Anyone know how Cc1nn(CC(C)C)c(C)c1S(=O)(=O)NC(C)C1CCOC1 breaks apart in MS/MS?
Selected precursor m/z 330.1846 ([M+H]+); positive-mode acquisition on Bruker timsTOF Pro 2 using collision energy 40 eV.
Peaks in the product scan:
mass  I(rel) [%]
95.061  3
97.077  11
98.097  4
111.056  5
151.124  12
159.023  98
167.119  4
176.050  25
177.038  7
215.086  100
232.112  5
233.096  3
